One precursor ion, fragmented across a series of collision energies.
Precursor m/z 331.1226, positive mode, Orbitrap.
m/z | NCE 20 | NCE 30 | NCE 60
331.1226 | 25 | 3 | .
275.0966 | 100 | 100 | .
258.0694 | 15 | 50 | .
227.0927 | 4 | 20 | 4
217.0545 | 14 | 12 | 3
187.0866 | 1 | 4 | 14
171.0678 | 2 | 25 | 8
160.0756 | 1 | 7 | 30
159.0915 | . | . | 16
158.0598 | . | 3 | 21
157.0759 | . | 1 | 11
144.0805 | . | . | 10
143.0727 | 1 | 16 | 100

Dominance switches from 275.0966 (C13H15N4OS+) to 143.0727 (C10H9N+) across the collision energy range.
Fragmented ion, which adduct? [M+H]+. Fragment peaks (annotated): 275.0966 C13H15N4OS+; 258.0694 C13H12N3OS+; 227.0927 C12H11N4O+; 217.0545 C10H9N4S+; 171.0678 C11H9NO+; 160.0756 C10H10NO+; 158.0598 C10H8NO+; 143.0727 C10H9N+. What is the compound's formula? C16H18N4O2S. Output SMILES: CCC(=O)N1c2ccccc2-c2nnc(SC)nc2OC1CC.
